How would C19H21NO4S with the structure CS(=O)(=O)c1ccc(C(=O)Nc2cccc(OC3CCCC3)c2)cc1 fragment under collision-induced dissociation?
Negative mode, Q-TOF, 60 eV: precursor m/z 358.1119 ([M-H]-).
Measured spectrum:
strong (>30%): 78.9866 [CH3O2S-] 134.0248 [C7H4NO2-] 139.9940 [C6H4O2S-] 209.0490 [C13H7NO2-]
medium (5-30%): 63.9630 [O2S-] 76.0325 [C6H4-] 155.0172 [C7H7O2S-] 171.0446 [C11H7O2-] 181.0542 211.0638 [C13H9NO2-] 288.0336 [C14H10NO4S-]
weak (<5%): 92.0269 [C6H4O-] 183.0434
